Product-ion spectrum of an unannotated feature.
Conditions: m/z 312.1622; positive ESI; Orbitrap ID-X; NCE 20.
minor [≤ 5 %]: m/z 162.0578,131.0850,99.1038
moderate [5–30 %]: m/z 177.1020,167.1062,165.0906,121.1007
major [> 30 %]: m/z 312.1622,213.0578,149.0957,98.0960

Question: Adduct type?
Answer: [M+H]+
Question: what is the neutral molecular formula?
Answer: C16H25NO3S
Question: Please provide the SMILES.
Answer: COc1c(C)cc(S(=O)(=O)N2CCCCCC2)c(C)c1C
